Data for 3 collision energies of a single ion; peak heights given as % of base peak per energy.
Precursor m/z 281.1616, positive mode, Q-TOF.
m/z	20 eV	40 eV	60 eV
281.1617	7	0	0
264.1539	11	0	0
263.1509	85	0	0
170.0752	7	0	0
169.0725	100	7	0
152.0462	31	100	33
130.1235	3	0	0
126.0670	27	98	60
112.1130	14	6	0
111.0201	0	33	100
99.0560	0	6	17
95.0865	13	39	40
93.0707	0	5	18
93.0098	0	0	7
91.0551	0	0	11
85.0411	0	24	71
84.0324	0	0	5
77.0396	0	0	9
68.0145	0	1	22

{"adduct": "[M+H]+", "fragments": "263.1509 C13H19N4O2+; 169.0725 C6H9N4O2+; 152.0462 C6H6N3O2+; 126.0670 C5H8N3O+; 112.1130 C7H14N+; 99.0560 C4H7N2O+; 95.0865 C7H11+; 93.0707 C7H9+", "formula": "C13H20N4O3", "name": "1-[(1-hydroxycyclohexyl)methyl]-3-(6-methoxypyrimidin-4-yl)urea", "smiles": "C1CCC(O)(CNC(=O)Nc2cc(OC)ncn2)CC1"}
